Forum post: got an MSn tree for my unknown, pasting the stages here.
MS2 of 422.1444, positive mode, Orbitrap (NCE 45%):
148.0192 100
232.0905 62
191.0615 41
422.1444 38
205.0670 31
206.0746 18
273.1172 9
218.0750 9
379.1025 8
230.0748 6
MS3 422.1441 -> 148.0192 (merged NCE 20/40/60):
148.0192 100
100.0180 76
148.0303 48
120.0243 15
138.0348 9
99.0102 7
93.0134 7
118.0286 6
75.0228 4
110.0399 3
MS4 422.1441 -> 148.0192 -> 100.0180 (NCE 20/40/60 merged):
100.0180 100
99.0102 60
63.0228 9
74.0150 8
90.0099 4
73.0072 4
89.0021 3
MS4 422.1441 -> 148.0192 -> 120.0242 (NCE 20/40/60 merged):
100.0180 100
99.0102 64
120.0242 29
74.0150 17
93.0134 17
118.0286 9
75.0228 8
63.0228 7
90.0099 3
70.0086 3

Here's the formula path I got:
C22H21FN5OS+ -(C14H18N4S)-> C8H3FNO+ -(CHFO)-> C7H2N+
C22H21FN5OS+ -(C14H18N4S)-> C8H3FNO+ -(CO)-> C7H3FN+
1. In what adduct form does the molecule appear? [M+H]+
2. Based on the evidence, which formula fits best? C22H20FN5OS
3. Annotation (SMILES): c1(N2CCN(C(=O)c3ccc(C#N)cc3F)CC2)ccc(-c2nc(CC)cs2)cn1
4. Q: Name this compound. 4-({4-[5-(4-ETHYL-1,3-THIAZOL-2-YL)-2-PYRIDYL]PIPERAZINO}CARBONYL)-3-FLUOROBENZONITRILE
